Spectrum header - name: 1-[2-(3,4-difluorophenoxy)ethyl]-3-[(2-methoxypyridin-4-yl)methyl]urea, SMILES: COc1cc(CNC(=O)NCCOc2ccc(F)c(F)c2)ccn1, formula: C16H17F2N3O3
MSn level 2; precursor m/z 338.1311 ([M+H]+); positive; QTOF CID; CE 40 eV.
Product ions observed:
    110.0603|3% C6H8NO+
    123.0558|4% C6H7N2O+
    123.0684|5% C7H9NO+
    133.0401|9% C7H5N2O+
    137.0715|15% C7H9N2O+
    139.0861|3% C7H11N2O+
    150.0426|3% C7H6N2O2+
    151.0499|2% C7H7N2O2+
    165.0664|100% C8H9N2O2+
CCS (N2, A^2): 168.6
